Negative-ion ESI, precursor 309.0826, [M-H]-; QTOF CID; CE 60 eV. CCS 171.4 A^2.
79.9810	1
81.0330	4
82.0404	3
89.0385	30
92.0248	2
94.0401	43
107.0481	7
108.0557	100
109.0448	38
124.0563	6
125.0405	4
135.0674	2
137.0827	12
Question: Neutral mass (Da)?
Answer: 310.0900
Question: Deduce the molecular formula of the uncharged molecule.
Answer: C13H15FN4O2S
Question: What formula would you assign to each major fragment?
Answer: 137.0827 C6H9N4-; 108.0557 C5H6N3-; 94.0401 C4H4N3-; 89.0385 C7H5-
Question: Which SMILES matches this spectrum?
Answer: Cc1cc(F)cc(S(=O)(=O)N2CCC(c3nnc[nH]3)C2)c1
